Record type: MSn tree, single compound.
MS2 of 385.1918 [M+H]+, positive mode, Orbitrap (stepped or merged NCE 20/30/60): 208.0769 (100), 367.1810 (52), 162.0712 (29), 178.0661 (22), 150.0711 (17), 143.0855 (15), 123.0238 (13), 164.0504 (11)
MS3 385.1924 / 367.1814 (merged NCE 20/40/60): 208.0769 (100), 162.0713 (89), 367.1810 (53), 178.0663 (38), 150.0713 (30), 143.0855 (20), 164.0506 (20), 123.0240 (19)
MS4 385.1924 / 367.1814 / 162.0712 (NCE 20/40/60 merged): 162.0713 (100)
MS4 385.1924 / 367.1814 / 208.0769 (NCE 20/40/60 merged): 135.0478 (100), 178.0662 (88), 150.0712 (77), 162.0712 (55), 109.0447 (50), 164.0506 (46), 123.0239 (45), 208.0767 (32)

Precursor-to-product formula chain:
C22H26FN2O3+, minus H2O gives C22H24FN2O2+, minus C12H15NO2 gives C10H9FN+
C22H26FN2O3+, minus H2O gives C22H24FN2O2+, minus C11H13N gives C11H11FNO2+
Formula: C22H25FN2O3
Smiles: O=C(NCC1(C(O)c2ccccc2)CC1)c1cc(F)ccc1N1CCOCC1
